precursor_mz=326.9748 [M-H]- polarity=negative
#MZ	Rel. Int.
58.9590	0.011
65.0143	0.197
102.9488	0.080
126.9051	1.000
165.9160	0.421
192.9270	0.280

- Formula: C10H9IN4O
- Which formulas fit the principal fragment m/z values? 192.9270 C3H2IN2-; 126.9051 I-; 65.0143 C3HN2-
- Which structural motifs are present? amide; pyridine; pyrazole
- Assigned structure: n1cc(I)c(C(=O)NCc2ccccn2)[nH]1
- Which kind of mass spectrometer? Orbitrap ID-X
- Energy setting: NCE 60
